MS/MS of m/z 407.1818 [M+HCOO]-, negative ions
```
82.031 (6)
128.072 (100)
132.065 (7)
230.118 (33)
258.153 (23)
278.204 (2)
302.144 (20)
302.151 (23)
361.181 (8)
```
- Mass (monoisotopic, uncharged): 362.1842
- Candidate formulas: C15H30F3O4P (+0.6 ppm), C19H26N2O5 (-1.6 ppm), C22H25F3O (-5.9 ppm); 56 CHNOPSFCl formulas within 10 ppm
- State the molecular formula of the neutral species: C19H26N2O5
- Fragment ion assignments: 361.181 C19H25N2O5-, 302.144 C17H20NO4-, 258.153 C16H20NO2-, 128.072 C6H10NO2-, 82.031 C4H4NO-
- Enter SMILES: CCOc1ccccc1C(CC(=O)N1CCC(C)(C(=O)O)C1)NC(C)=O
- Instrument: Bruker timsTOF Pro 2
- Collision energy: 40 eV
- CCS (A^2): 204.2
